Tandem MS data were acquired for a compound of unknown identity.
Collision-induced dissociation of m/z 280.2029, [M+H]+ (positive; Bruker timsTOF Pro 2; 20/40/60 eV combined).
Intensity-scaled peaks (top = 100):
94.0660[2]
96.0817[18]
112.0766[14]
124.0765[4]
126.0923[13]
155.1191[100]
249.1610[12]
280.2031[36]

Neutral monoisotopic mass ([M+H]+): 280.2029 - 1.0073 = 279.1956 Da
Formula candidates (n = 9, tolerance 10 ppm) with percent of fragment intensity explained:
C8H25N9S +0.9 ppm, 11%
C15H25N3O2 +3.4 ppm, 100%
C8H22FN9O +8.9 ppm, 96%
C10H23F2N7 -9.6 ppm, 11%
Given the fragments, C15H25N3O2 is the most plausible formula (+3.4 ppm; RDBE 5).
Fragment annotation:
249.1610 C14H21N2O2+, loss of methylamine (CH5N)
155.1191 C8H15N2O+, loss of C7H11NO
126.0923 C7H12NO+, loss of C8H14N2O
124.0765 C7H10NO+, loss of C8H16N2O
112.0766 C6H10NO+, loss of C9H16N2O
96.0817 C6H10N+, loss of C9H16N2O2
The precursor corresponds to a C15H25N3O2 species with structure C=CCN(CC=C)C(=O)CN1CCC(C(=O)NC)CC1.
